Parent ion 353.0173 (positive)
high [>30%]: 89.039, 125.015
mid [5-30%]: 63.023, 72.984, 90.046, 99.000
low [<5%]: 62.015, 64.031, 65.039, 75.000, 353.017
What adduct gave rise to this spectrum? [M+H]+
Neutral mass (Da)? 352.0107
Candidate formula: C15H13ClN2O2S2
Annotate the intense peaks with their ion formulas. 125.015 C7H6Cl+, 90.046 C7H6+, 89.039 C7H5+
Identify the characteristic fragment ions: 125.015 = chlorobenzyl
Anyone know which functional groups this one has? aniline nitrogen, sulfonamide, thioether, benzene ring, aryl chloride
Translate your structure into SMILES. Cc1ccc2c(c1)NC(SCc1ccccc1Cl)=NS2(=O)=O
Instrument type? Orbitrap ID-X, MSn scans merged into one pseudo-MS2
CE: NCE 20/30/40/60 merged
